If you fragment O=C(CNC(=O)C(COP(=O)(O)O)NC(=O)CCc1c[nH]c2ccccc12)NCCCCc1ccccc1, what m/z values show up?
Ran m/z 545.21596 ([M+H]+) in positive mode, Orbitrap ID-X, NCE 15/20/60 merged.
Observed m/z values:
strong (>30%): 130.06510 141.06592
medium (5-30%): 91.05405 133.10121 150.12771 207.14921 318.18153 447.23969
